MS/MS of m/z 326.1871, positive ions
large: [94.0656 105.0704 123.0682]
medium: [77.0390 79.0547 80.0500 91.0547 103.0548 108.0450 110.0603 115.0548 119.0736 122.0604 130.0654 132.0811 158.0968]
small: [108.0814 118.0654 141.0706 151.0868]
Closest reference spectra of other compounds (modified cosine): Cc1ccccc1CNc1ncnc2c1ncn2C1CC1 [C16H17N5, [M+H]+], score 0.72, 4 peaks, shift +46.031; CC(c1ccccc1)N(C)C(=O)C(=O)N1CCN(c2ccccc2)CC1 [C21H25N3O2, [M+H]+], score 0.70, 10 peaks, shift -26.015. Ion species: [M+H]+. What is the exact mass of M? 325.1790. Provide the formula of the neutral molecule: C19H23N3O2. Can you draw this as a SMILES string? Cn1ccc(CN2CCCNC(=O)C2Cc2ccccc2)cc1=O. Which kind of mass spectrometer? Bruker timsTOF Pro 2. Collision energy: 60 eV. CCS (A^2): 174.3.
